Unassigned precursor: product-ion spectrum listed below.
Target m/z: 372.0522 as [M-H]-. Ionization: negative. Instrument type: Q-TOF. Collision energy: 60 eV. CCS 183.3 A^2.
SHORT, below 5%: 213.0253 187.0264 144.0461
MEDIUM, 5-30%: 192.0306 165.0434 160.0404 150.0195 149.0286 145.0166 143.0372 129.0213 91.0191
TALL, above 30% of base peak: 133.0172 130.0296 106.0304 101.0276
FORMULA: C16H14F3NO4S
SMILES: COC(=O)c1ccc(NC(=O)Cc2ccsc2)c(OCC(F)(F)F)c1
